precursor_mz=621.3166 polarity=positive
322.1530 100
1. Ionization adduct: [2M+Na]+
2. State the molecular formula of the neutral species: C17H21N3O2
3. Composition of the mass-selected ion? C34H42N6NaO4+
4. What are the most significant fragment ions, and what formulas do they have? 322.1530 C17H21N3NaO2+
5. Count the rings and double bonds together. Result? 9
6. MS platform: Bruker timsTOF Pro 2
7. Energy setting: 20 eV
8. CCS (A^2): 235.3
